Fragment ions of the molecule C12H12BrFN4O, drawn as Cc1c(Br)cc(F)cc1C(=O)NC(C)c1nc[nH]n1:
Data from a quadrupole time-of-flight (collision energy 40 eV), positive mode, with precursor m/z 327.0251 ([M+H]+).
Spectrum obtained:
214.951 100 "C8H5BrFO+"
186.956 82 "C7H5BrF+"
96.056 13 "C4H6N3+"
108.037 11 "C7H5F+"
107.030 4 "C7H4F+"
CCS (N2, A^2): 167.3
